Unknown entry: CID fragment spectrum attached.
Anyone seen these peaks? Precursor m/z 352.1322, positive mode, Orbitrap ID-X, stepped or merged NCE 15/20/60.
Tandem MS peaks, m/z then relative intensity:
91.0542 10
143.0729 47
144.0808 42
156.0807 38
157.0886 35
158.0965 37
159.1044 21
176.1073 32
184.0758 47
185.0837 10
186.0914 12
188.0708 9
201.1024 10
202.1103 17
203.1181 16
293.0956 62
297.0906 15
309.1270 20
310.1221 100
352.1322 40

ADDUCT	[M+H]+
FORMULA	C16H21N3O4S
SMILES	O=C(C)Nc1onc(CC)c1-c1ccc(C)c(S(=O)(=O)NCC)c1
NAME	N-{3-ETHYL-4-[3-(ETHYLSULFAMOYL)-4-METHYLPHENYL]-1,2-OXAZOL-5-YL}ACETAMIDE
